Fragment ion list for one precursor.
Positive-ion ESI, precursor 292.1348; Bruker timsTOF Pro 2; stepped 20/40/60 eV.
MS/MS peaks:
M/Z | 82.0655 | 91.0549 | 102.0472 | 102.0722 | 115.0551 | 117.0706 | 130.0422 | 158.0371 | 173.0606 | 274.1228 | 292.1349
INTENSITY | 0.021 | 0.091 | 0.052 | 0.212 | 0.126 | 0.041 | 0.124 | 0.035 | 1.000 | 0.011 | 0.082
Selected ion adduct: [M+H]+
What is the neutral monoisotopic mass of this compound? 291.1271
What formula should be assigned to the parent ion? C16H19FNO3+
Which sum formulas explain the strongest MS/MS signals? 130.0422 C6H7FO2+, 115.0551 C6H8FO+, 102.0722 C5H9FN+, 102.0472 C5H7FO+, 91.0549 C4H8FO+
m/z 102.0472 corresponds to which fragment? C5H7FO+
Proposed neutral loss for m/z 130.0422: C10H12NO
Molecular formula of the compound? C16H18FNO3
What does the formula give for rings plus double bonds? 8
Annotated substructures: amide; alcohol; benzene ring; pyrrolidine; furan
What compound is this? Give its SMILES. CCc1ccc2occ(C(=O)N3CC(F)CC3CO)c2c1
